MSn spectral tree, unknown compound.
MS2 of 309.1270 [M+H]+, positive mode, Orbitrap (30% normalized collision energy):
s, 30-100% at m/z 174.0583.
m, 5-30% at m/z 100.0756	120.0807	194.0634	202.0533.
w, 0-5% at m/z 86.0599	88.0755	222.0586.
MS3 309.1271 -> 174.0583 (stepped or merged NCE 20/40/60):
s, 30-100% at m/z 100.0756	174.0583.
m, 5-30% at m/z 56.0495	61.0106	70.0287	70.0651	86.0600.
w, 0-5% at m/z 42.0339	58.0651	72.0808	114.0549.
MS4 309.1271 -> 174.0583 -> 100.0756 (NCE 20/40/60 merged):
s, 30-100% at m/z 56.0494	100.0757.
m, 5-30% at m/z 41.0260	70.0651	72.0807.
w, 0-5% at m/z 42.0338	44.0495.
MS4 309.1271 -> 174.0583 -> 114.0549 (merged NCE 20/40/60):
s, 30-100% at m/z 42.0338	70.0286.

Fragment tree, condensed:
C15H21N2O3S+ -(C8H9NO)-> C7H12NO2S+ -(C2H2OS)-> C5H10NO+
C15H21N2O3S+ -(C8H9NO)-> C7H12NO2S+ -(C2H4S)-> C5H8NO2+
Q: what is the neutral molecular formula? C15H20N2O3S. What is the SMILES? Cc1ccc(NC(=O)CSCC(=O)N2CCOCC2)cc1. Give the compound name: N-(4-methylphenyl)-2-{[2-(4-morpholinyl)-2-oxoethyl]sulfanyl}acetamide.
